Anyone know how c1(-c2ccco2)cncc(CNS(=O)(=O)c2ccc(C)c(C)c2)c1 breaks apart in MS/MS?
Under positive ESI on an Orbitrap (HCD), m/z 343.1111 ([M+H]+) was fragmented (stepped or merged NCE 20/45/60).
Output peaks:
strong (>30%): 145.052 [C9H7NO+] 173.071 [C10H9N2O+] 343.111 [C18H19N2O3S+]
medium (5-30%): 158.060 [C10H8NO+] 174.079 [C10H10N2O+]
weak (<5%): 103.054 [C8H7+] 130.065 [C9H8N+] 133.076 146.060 [C9H8NO+] 159.068 [C10H9NO+] 177.042
